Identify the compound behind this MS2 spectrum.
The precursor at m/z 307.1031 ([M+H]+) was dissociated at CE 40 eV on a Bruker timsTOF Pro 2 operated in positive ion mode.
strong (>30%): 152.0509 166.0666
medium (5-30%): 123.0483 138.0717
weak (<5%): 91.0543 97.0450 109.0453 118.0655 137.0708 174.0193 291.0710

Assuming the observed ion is [M+H]+, M is 307.1031 - 1.0073 = 306.0958 Da.
Taking C14H15FN4OS from the 50 candidates at 10 ppm (+2.5 ppm error, RDBE 9).
What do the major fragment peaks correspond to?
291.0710 C13H12FN4OS+, loss of CH4
166.0666 C9H9FNO+, loss of C5H7N3S
152.0509 C8H7FNO+, loss of C6H9N3S
138.0717 C8H9FN+, loss of C6H7N3OS
123.0483 C7H6FN+, loss of C7H10N3OS
118.0655 C8H8N+, loss of C6H8FN3OS
Explained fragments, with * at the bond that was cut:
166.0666 *C(=O)c1ccc(N(C)C)c(F)c1
138.0717 *c1ccc(N(C)C)c(F)c1
118.0655 *c1ccc(N(C)C)c(*)c1
Everything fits CN(C)c1ccc(C(=O)Nc2nnc(C3CC3)s2)cc1F, a C14H15FN4OS molecule.
